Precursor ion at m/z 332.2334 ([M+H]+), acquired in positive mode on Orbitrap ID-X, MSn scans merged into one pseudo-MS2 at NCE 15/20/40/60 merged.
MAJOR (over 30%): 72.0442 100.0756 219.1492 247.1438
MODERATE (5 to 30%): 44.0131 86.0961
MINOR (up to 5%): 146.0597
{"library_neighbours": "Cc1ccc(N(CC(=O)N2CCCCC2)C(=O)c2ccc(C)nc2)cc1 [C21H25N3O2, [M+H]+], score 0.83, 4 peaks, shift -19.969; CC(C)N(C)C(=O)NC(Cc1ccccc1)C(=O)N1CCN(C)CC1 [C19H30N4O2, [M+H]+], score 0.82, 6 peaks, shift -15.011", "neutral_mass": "331.2260", "formula": "C19H29N3O2", "smiles": "CCN(CC)C(=O)NC(Cc1ccccc1)C(=O)N1CCCCC1"}
